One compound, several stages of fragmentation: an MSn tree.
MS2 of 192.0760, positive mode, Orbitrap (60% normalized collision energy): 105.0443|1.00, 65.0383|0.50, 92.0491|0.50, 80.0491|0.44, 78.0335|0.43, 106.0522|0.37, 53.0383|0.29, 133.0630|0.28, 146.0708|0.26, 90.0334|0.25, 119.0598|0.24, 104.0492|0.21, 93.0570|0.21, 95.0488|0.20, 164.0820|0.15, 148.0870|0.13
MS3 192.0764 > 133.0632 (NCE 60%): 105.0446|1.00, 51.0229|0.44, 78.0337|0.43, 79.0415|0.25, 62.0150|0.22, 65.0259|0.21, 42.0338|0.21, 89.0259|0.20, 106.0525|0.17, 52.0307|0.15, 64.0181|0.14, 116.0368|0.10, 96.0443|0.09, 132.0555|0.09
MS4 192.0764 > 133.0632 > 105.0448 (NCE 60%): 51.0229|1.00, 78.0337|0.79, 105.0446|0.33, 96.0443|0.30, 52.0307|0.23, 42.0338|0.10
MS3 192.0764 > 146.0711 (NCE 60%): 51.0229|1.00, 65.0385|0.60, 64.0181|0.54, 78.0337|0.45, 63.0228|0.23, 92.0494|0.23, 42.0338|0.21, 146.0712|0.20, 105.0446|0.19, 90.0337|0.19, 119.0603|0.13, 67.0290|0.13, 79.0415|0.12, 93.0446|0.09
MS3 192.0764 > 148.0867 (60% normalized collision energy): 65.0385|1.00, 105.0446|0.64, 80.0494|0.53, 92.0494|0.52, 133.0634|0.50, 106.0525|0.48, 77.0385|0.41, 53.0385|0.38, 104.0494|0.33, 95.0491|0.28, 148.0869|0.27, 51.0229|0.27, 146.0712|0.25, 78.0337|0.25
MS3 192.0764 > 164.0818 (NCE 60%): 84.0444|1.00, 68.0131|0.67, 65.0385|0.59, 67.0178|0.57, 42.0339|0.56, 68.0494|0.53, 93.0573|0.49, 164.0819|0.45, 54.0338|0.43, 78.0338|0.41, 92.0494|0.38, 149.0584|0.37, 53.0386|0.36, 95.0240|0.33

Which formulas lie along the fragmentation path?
C9H10N3O2+ -(C2H3O2)-> C7H7N3+ -(CH2N)-> C6H5N2+
C9H10N3O2+ -(CH2O2)-> C8H8N3+
C9H10N3O2+ -(CO2)-> C8H10N3+
C9H10N3O2+ -(CO)-> C8H10N3O+
{"adduct": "[M+H]+", "formula": "C9H9N3O2", "smiles": "Cc1cc(C(=O)O)c2cnn(C)c2n1"}
